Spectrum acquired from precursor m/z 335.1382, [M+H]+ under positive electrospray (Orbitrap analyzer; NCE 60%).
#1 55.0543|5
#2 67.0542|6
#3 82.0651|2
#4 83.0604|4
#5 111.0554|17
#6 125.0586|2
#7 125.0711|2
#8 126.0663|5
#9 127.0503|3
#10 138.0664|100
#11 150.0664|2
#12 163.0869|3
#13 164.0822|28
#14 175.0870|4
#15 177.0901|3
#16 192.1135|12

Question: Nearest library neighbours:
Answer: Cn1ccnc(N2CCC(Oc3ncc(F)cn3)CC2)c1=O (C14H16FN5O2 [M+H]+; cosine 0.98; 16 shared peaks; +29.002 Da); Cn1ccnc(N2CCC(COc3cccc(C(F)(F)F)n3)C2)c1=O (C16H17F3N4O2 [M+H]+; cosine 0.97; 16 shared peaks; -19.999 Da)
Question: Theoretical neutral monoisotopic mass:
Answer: 334.1309
Question: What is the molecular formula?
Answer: C15H19ClN6O
Question: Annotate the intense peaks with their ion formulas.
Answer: 164.0822 C8H10N3O+; 138.0664 C6H8N3O+; 111.0554 C5H7N2O+
Question: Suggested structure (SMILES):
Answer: CN(c1ncc(Cl)cn1)C1CCN(c2nccn(C)c2=O)CC1
